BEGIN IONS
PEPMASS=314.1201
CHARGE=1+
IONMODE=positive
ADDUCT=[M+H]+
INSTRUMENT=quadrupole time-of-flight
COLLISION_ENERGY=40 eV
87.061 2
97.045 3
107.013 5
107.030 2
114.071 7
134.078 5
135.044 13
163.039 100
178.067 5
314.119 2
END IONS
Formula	C15H17F2NO4
Smiles	O=C(c1ccc2c(c1)OCCO2)N1CCC(O)(C(F)F)CC1
